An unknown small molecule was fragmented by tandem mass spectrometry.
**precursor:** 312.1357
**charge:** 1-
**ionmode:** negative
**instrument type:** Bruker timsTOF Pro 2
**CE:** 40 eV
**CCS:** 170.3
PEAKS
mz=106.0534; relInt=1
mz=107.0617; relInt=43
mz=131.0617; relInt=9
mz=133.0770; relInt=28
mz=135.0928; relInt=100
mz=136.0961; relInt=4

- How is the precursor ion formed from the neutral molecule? [M-H]-
- Enter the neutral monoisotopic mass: 313.1426
- Write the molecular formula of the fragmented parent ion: C17H18N3O3-
- Determine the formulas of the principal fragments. 135.0928 C8H11N2-, 133.0770 C8H9N2-, 107.0617 C6H7N2-
- What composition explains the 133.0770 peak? C8H9N2-
- Precursor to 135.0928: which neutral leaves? C9H7NO3
- Suggest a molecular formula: C17H19N3O3
- What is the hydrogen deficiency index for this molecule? 10
- Which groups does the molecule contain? carboxylic acid; amide; benzene ring; imidazole
- In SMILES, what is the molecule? O=C(Cc1cn2c(n1)CCCC2)NCc1ccc(C(=O)O)cc1
